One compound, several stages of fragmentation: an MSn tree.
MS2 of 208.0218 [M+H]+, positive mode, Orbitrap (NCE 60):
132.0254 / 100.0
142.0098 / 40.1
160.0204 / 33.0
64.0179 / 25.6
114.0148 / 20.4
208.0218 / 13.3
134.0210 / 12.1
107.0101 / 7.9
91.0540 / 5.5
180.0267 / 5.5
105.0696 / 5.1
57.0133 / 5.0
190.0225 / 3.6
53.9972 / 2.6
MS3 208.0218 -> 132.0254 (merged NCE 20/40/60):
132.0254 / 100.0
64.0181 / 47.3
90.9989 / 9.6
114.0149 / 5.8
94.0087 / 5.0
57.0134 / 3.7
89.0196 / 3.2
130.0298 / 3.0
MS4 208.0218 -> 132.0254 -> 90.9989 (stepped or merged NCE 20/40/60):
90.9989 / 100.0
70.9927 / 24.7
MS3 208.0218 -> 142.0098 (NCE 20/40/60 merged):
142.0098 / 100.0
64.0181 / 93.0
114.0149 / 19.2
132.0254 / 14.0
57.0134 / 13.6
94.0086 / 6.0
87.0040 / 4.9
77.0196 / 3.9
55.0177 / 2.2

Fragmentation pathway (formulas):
C7H5F3NO3+ -(CH3FO2)-> C6H2F2NO+
formula: C7H4F3NO3
smiles: O=C(O)c1ccc(C(F)(F)F)[nH]c1=O
